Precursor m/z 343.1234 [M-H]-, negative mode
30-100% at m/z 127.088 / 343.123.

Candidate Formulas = C17H20N4O2S (-0.1 ppm), C13H25FO7S (+0.5 ppm), C13H28O6S2 (-6.0 ppm), C19H18F2N2O2 (-8.6 ppm); 68 CHNOPSFCl formulas within 10 ppm
Formula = C17H20N4O2S
Precursor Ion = C17H19N4O2S-
Smiles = Cc1cc(-c2ncccc2NC(=O)N2CCCC(C(N)=O)C2)cs1
Name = N1-[2-(5-methylthiophen-3-yl)pyridin-3-yl]piperidine-1,3-dicarboxamide
Instrument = Bruker timsTOF Pro 2
Collision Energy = 20 eV
Ccs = 190.1
